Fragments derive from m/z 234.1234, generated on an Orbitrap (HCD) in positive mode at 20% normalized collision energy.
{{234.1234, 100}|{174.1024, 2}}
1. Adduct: [M+H]+
2. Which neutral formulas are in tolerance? C12H15N3O2 (-1.3 ppm), C7H16ClN7 (+2.4 ppm), C7H15F4N3O (+4.3 ppm)
3. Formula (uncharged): C12H15N3O2
4. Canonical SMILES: Cc1cc2nc(C)c(CCC(=O)O)c(C)n2n1
